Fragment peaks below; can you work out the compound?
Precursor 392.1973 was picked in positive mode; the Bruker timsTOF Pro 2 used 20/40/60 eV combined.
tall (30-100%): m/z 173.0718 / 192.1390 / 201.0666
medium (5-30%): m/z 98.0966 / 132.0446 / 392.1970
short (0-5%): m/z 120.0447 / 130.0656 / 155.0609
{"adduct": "[M+H]+", "formula": "C23H25N3O3", "smiles": "O=C(CCc1nc2ccccc2c(=O)[nH]1)N1CCC(COc2ccccc2)CC1", "name": "2-{3-oxo-3-[4-(phenoxymethyl)piperidin-1-yl]propyl}-3,4-dihydroquinazolin-4-one"}
